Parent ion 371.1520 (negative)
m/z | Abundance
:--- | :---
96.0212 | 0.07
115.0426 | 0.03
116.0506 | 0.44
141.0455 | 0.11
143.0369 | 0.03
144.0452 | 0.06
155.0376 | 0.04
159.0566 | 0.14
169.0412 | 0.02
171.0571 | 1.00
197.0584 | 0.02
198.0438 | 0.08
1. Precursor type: [M-H]-
2. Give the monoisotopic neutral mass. 372.1586
3. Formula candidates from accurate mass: C22H20N4O2 (+1.7 ppm), C12H21FN10OS (-3.2 ppm), C21H25ClN2O2 (-3.2 ppm); 85 CHNOPSFCl formulas within 10 ppm
4. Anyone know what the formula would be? C22H20N4O2
5. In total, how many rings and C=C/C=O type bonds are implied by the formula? 15
6. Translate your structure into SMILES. O=C(NCc1nc(C2CCCc3ccccc32)no1)c1cc2ccccc2[nH]1
7. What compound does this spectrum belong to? N-{[3-(1,2,3,4-tetrahydronaphthalen-1-yl)-1,2,4-oxadiazol-5-yl]methyl}-1H-indole-2-carboxamide
8. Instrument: Bruker timsTOF Pro 2
9. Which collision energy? 40 eV
10. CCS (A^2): 198.7
